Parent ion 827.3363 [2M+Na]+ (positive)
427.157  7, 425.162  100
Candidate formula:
C20H26N4O3S
Note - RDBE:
10
Instrument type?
Bruker timsTOF Pro 2
Energy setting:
20 eV
CCS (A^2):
287.5
